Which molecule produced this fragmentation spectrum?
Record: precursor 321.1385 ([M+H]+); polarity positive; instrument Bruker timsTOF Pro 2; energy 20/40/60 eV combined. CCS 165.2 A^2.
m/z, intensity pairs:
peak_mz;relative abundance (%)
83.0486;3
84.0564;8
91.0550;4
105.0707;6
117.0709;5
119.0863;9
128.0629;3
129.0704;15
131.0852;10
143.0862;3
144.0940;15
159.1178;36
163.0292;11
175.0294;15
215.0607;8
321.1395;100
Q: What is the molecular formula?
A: C15H20N4O2S
Q: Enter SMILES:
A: Cc1ccc(C2CCN(S(=O)(=O)c3nncn3C)C2)c(C)c1
